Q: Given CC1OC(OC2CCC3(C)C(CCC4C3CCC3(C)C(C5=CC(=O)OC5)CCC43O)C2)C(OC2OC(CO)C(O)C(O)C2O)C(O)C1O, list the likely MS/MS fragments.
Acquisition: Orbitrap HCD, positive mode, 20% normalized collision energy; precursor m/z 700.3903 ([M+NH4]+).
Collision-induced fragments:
85.0279   37 = C4H5O2+; 101.0592   24 = C5H9O2+; 111.0435   10 = C6H7O2+; 129.0542   34 = C6H9O3+; 147.0648   100 = C6H11O4+; 339.2316   32 = C23H31O2+; 357.2419   18 = C23H33O3+; 375.2531   54 = C23H35O4+
